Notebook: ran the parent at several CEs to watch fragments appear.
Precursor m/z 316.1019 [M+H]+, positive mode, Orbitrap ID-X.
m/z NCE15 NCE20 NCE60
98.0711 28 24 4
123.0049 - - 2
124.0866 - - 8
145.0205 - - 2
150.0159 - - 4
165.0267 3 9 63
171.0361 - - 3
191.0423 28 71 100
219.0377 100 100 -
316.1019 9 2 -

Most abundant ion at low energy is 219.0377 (C8H6F3N2O2+); at high energy it is 191.0423 (C7H6F3N2O+).
Peak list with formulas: 219.0377 C8H6F3N2O2+, 191.0423 C7H6F3N2O+, 165.0267 C5H4F3N2O+, 98.0711 C4H8N3+
Assigned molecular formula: C12H12F3N5O2
Annotation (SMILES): CC(C(=O)Nc1cnn(C)c1)n1nc(C(F)(F)F)ccc1=O
